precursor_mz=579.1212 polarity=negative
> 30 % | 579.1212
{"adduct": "[M-H]-", "neutral_mass": "580.1304", "formula": "C32H24N2O7S", "instrument": "Orbitrap ID-X", "collision_energy": "20% (normalized)"}
